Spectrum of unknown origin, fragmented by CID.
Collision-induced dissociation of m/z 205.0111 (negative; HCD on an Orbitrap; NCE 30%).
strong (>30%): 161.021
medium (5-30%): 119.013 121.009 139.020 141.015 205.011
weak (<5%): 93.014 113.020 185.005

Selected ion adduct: [M-H]-. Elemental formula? C8H5F3O3. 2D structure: O=C(O)c1ccc(C(F)(F)F)c(O)c1.
